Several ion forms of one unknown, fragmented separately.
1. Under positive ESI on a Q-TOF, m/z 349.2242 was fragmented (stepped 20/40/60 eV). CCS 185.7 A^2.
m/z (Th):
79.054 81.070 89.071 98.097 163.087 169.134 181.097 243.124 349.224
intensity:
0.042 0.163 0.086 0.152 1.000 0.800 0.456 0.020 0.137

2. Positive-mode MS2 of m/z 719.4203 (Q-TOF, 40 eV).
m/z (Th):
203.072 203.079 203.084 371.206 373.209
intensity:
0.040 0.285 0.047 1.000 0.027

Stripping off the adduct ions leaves 348.2169 from 349.2242 as [M+H]+; 348.2155 from 719.4203 as [2M+Na]+.
Which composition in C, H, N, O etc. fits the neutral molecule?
C18H28N4O3
Give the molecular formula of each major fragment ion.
from the [M+H]+ precursor, 181.097 C9H13N2O2+, 169.134 C9H17N2O+, 163.087 C9H11N2O+, 98.097 C6H12N+, 81.070 C6H9+
Suggested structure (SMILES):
CCNC(=O)NC1CCC(OC(=O)c2nc(C)n3c2CCCC3)CC1
